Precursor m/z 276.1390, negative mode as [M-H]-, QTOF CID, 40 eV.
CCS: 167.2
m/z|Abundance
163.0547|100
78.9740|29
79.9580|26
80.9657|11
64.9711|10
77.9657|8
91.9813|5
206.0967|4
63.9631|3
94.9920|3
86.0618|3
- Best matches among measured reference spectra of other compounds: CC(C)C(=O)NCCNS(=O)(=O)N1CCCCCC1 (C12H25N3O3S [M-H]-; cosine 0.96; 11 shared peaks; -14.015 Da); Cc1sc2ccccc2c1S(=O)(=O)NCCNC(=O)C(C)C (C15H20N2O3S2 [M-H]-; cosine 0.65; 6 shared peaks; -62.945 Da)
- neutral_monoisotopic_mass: 277.1460
- What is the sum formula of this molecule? C11H23N3O3S
- Major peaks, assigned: 163.0547 C5H11N2O2S-, 79.9580 O3S-, 78.9740 HNO2S-
- Rings/DBs: 2
- Connectivity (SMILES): CC(C)C(=O)NCCNS(=O)(=O)N1CCCCC1
